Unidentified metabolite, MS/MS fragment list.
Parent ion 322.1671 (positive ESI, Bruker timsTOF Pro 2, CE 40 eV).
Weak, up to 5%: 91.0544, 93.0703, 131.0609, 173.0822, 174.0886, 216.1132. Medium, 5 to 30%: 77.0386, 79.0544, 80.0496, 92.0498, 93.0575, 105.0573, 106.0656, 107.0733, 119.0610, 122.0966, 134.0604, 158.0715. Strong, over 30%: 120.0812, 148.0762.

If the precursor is [M+H]+, then M = 322.1671 - 1.0073 = 321.1598 Da.
25 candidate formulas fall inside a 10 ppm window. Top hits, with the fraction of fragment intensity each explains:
C15H20FN5O2 -0.9 ppm, 99%
C18H19N5O +2.7 ppm, 99%
C15H23N5OS -7.8 ppm, 99%
Tie-break: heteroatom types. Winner C18H19N5O (+2.7 ppm, RDBE 12); runner-up C15H20FN5O2 needs more element kinds.
Assigned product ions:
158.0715 C9H8N3+, loss of C9H12N2O
148.0762 C9H10NO+, loss of C9H10N4
134.0604 C8H8NO+, loss of C10H12N4
122.0966 C8H12N+, loss of C10H8N4O
120.0812 C8H10N+, loss of C10H10N4O
93.0575 C6H7N+, loss of C12H13N4O
80.0496 C5H6N+, loss of C13H14N4O
Fragment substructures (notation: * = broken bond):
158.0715 *c1cnn(Cc2ccncc2)c1
148.0762 *C(=O)c1cccc(N(C)C)c1
122.0966 *c1cccc(N(C)C)c1
120.0812 *c1cccc(N(C)C)c1
Identified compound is 3-(dimethylamino)-N-{1-[(pyridin-4-yl)methyl]-1H-pyrazol-4-yl}benzamide; C18H19N5O; c1cc(Cn2cc(NC(=O)c3cccc(N(C)C)c3)cn2)ccn1
